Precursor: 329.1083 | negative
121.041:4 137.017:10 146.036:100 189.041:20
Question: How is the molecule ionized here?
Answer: [M-H]-
Question: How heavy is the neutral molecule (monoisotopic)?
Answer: 330.1150
Question: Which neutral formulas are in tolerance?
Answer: C10H17F3N4O5 (+1.4 ppm), C16H18N4O2S (+1.6 ppm), C9H18F3N6O2P (-7.6 ppm), C15H23Cl2F3 (+8.1 ppm); 66 CHNOPSFCl formulas within 10 ppm
Question: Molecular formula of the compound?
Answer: C16H18N4O2S
Question: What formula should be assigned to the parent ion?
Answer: C16H17N4O2S-
Question: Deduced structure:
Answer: C1CCCCc2nc(NC(=O)c3ccc(C(N)=O)cn3)sc2C1
Question: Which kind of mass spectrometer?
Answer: Bruker timsTOF Pro 2
Question: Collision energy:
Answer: 60 eV
Question: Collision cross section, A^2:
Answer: 187.5
